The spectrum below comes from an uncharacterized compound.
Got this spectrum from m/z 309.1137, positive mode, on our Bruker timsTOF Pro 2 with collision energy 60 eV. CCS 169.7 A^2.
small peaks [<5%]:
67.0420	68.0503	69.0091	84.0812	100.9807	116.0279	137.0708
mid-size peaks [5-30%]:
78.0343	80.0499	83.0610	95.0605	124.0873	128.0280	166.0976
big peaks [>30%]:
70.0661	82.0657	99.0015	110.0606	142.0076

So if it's [M+H]+, the molecule itself is 309.1137 - 1.0073 = 308.1064 Da.
Searched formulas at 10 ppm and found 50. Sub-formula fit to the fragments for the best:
C9H17FN6O3S -0.9 ppm, 100%
C12H22ClN2O3P +2.5 ppm, 100%
C12H16N6O2S +2.9 ppm, 100%
C11H20N2O6S +7.2 ppm, 100%
C9H20N6O2S2 -8.1 ppm, 100%
Fragment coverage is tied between C12H16N6O2S and C11H20N2O6S; the assignment is C12H16N6O2S (+2.9 ppm, RDBE 8).
Interpretation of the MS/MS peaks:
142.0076 C4H4N3OS+, loss of C8H13N3O
110.0606 C6H8NO+, loss of C6H9N5OS
99.0015 C3H3N2S+, loss of C9H14N4O2
82.0657 C5H8N+, loss of C7H9N5O2S
70.0661 C4H8N+, loss of C8H9N5O2S; pyrrolinium (proline/pyrrolidine immonium)
Portions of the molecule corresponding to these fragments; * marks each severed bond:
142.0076 *C(=O)Nc1nnc(C)s1
110.0606 *C(=O)CN1CCCC1*
99.0015 *c1nnc(C)s1
82.0657 *CN1CCCC1*
Identified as Cc1nc(C2CCCN2CC(=O)Nc2nnc(C)s2)no1 (molecular formula C12H16N6O2S).
